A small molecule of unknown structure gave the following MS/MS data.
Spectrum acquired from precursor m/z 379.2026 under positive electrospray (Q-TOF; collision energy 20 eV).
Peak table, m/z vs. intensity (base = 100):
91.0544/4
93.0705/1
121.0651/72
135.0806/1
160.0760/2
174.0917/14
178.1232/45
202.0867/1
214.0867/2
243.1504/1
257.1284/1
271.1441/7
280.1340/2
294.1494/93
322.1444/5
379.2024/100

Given [M+H]+, one obtains M = 379.2026 - 1.0073 = 378.1953 Da.
Searched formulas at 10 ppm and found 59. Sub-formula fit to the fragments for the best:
C14H28FN6O3P +2.3 ppm, 93%
C23H26N2O3 +2.6 ppm, 100%
C18H27ClN6O +4.9 ppm, 100%
C17H27N6O2P +5.3 ppm, 100%
Tied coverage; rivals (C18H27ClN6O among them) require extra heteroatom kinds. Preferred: C23H26N2O3, +2.6 ppm, RDBE 12.
Fragment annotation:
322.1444 C20H20NO3+, loss of C3H7N
271.1441 C16H19N2O2+, loss of C7H8O
178.1232 C11H16NO+, loss of C12H11NO2
174.0917 C11H12NO+, loss of C12H15NO2
121.0651 C8H9O+, loss of C15H18N2O2
91.0544 C7H7+, loss of C16H20N2O3; benzyl/tropylium
Annotation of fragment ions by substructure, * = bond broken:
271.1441 *CN(C(=O)Cc1c[nH]c2cccc(OCC)c12)C1CC1
178.1232 *N(Cc1ccccc1OC)C1CC1
174.0917 *Cc1c[nH]c2cccc(OCC)c12
121.0651 *Cc1ccccc1OC
This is N-cyclopropyl-2-(4-ethoxy-1H-indol-3-yl)-N-[(2-methoxyphenyl)methyl]acetamide (C23H26N2O3): CCOc1cccc2[nH]cc(CC(=O)N(Cc3ccccc3OC)C3CC3)c12
